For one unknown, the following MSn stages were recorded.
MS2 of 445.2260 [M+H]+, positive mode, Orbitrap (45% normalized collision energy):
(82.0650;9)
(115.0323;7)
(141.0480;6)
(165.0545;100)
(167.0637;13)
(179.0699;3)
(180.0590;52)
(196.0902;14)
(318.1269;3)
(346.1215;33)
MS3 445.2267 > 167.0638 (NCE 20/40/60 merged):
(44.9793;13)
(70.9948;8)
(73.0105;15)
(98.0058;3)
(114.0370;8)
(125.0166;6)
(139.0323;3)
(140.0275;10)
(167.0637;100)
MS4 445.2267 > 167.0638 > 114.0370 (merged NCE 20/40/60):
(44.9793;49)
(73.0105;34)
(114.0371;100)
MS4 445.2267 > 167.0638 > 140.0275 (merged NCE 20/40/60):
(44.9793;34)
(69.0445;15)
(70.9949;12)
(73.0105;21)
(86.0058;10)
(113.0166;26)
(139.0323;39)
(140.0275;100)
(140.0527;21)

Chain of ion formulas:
C23H33N4O3S+ -(C15H22N2O3)-> C8H11N2S+ -(C3H3N)-> C5H8NS+
Formula: C23H32N4O3S
Smiles: COc1ccc(C(=O)N2CCN(c3nc(CN4CCC(C)CC4)cs3)CC2)c(OC)c1
Name: 1-(2,4-DIMETHOXYBENZOYL)-4-{4-[(4-METHYLPIPERIDIN-1-YL)METHYL]-1,3-THIAZOL-2-YL}PIPERAZINE
